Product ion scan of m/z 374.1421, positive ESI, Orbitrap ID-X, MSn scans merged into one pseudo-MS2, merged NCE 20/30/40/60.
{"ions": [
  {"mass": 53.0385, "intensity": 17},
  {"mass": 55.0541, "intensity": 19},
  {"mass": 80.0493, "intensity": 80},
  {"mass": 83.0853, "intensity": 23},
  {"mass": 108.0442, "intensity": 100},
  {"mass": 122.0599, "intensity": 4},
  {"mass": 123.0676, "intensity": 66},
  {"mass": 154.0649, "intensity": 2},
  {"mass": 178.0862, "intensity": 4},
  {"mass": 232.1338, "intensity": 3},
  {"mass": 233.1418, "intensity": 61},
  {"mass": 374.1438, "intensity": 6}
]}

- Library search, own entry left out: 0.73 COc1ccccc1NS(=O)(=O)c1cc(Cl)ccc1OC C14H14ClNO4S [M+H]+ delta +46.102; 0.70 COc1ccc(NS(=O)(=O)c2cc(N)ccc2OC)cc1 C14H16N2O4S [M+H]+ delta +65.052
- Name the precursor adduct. [M+H]+
- Monoisotopic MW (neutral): 373.1348
- Formula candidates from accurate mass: C14H22F3NO7 (0.0 ppm), C20H23NO4S (+0.1 ppm), C9H19F3N9O2P (-0.9 ppm), C15H24ClN5O2S (+2.4 ppm), C21H19N5S (-3.5 ppm); 46 CHNOPSFCl formulas within 5 ppm
- Suggest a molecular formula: C20H23NO4S
- What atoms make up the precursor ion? C20H24NO4S+
- Annotated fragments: 233.1418 C14H19NO2+, 123.0676 C7H9NO+, 83.0853 C6H11+, 55.0541 C4H7+, 53.0385 C4H5+
- Key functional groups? amide; methoxy; sulfonamide; benzene ring
- Translate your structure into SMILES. COc1ccc(N(C(=O)C2CCCCC2)S(=O)(=O)c2ccccc2)cc1
